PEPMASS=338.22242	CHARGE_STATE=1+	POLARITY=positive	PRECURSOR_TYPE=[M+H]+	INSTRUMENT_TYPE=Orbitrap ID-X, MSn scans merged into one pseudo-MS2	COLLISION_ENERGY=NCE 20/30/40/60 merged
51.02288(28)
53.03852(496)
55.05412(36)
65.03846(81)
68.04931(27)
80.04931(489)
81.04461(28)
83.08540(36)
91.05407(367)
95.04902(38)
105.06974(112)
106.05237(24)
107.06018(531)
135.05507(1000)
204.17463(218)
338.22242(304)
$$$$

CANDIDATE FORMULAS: C21H27N3O (-0.8 ppm), C13H31N5O3S (+1.1 ppm), C14H24FN9 (+3.8 ppm); 7 CHNOPSFCl formulas within 5 ppm
FORMULA: C21H27N3O
FRAGMENTS: 135.05507 C7H7N2O+, 107.06018 C6H7N2+, 53.03852 C4H5+
DIAGNOSTIC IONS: 91.05407 = benzyl/tropylium
SMILES: O=C(NCC1(Cc2ccccc2)CCCCC1)C1CC1c1c[nH]cn1
